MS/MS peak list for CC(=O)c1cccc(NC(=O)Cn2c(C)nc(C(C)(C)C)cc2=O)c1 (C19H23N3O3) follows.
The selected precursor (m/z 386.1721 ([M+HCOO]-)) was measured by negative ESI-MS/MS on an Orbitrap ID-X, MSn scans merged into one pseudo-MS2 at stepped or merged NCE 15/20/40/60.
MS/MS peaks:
high (30-100%): 205.098 [C11H13N2O2-] 340.166 [C19H22N3O3-]. mid (5-30%): 134.061 [C8H8NO-] 165.102 [C9H13N2O-] 179.118 [C10H15N2O-] 189.067 [C10H9N2O2-] 190.075 [C10H10N2O2-]. low (0-5%): 161.072 [C9H9N2O-] 177.103 [C10H13N2O-].
